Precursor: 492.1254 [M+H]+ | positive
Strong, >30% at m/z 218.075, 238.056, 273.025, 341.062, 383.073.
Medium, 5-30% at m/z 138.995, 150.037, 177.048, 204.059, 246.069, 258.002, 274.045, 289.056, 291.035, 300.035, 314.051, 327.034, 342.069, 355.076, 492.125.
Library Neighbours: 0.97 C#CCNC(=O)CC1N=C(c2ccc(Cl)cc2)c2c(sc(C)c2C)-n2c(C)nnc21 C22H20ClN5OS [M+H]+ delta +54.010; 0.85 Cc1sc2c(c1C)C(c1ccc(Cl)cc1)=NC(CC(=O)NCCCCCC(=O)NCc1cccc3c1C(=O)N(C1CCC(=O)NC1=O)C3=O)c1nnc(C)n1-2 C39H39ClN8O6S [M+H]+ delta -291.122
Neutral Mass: 491.1183
Formula: C25H22ClN5O2S
Precursor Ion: C25H23ClN5O2S+
Fragments: 383.073 C19H16ClN4OS+, 341.062 C17H14ClN4S+, 218.075 C11H12N3S+
Rdbe: 17
Class: Organoheterocyclic compounds / Thienodiazepines
Smiles: Cc1sc2c(c1C)C(c1ccc(Cl)cc1)=NC(CC(=O)Nc1ccc(O)cc1)c1nnc(C)n1-2
Name: birabresib
Instrument: Orbitrap ID-X
Collision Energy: stepped or merged NCE 20/30/60
